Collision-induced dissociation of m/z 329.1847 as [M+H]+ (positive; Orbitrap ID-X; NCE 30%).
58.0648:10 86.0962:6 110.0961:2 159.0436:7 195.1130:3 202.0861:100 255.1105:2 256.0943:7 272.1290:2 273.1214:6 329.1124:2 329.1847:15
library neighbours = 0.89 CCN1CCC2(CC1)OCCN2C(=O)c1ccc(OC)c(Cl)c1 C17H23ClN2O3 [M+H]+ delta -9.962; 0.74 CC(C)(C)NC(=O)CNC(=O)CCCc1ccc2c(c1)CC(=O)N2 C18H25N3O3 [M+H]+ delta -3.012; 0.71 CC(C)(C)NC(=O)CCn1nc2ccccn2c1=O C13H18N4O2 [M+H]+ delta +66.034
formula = C19H24N2O3
fragments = 202.0861 C12H12NO2+, 159.0436 C10H7O2+, 58.0648 C3H8N+
rdbe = 9
smiles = CCN1CCC2(CC1)OCCN2C(=O)c1oc2ccccc2c1C
